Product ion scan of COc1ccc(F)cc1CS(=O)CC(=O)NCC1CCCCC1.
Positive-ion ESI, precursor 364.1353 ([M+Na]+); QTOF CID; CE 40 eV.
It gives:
mz,intensity
81.018,48
91.053,55
95.034,250
162.089,33
163.096,33
176.109,31
177.113,218
179.050,29
224.111,27
225.079,999
226.088,38
227.079,90
